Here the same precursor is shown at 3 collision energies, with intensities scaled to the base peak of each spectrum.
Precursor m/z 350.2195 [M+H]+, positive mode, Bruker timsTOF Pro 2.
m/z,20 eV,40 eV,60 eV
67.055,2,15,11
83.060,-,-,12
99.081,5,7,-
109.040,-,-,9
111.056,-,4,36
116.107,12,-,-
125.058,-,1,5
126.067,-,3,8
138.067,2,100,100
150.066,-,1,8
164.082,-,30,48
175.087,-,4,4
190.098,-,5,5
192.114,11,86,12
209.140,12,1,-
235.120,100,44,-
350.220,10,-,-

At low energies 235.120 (C11H15N4O2+) dominates the spectrum; 138.067 (C6H8N3O+) does so at high energies.
Q: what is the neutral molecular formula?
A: C17H27N5O3
Q: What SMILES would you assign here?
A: COCC(NC(=O)NC1CCN(c2nccn(C)c2=O)CC1)C1CC1
